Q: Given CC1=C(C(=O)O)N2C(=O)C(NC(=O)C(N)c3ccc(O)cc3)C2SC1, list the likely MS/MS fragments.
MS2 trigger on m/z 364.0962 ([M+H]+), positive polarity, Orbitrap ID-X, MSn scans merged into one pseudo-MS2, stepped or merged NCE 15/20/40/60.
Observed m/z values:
44.9793, 0.08; 58.9949, 0.37; 68.0493, 0.13; 86.0057, 0.48; 114.0007, 1.00; 134.0360, 0.06; 158.0269, 0.18; 208.0427, 0.31
